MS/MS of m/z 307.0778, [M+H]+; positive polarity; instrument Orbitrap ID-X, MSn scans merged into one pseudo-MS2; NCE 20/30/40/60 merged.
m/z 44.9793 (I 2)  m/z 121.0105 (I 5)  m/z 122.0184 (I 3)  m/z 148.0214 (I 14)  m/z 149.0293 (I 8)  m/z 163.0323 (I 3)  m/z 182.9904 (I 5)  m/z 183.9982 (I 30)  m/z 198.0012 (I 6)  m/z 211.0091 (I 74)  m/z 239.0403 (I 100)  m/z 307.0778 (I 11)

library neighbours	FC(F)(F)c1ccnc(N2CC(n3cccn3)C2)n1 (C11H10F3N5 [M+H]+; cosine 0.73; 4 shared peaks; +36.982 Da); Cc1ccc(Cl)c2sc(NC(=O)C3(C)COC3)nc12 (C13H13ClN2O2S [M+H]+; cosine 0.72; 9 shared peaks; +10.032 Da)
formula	C14H15ClN4S
precursor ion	C14H16ClN4S+
fragments	239.0403 C11H12ClN2S+, 211.0091 C9H8ClN2S+, 183.9982 C8H7ClNS+, 149.0293 C8H7NS+, 148.0214 C8H6NS+
rdbe	9
groups	benzene ring; imidazole; thiazole; aryl chloride
smiles	Cc1cc(Cl)cc2sc(NCCCn3ccnc3)nc12
